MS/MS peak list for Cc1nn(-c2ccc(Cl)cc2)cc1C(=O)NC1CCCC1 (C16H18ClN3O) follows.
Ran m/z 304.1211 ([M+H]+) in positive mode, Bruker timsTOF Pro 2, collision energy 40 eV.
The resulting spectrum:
large: 219.0322	193.0530
medium: 236.0581	150.0105	117.0575
small: 152.0257
